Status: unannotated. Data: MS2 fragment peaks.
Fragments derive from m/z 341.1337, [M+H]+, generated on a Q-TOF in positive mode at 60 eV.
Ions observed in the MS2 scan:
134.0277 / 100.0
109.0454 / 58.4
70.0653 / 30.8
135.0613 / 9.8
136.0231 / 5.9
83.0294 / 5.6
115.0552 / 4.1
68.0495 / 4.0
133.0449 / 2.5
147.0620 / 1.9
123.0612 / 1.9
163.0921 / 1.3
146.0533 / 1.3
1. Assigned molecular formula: C16H21FN2O3S
2. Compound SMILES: O=C(CN1CCCS1(=O)=O)N1CCCC1Cc1cccc(F)c1
